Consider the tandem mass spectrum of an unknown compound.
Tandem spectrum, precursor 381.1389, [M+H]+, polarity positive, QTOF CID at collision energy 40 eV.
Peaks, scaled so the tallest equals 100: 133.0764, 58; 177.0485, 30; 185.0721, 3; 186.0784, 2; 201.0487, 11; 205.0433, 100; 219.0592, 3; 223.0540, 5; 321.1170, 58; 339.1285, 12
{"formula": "C20H20N4O2S", "smiles": "CC(=O)N1CCc2cccc(NC(=O)c3csc(-c4ccc(C)n4C)n3)c21"}
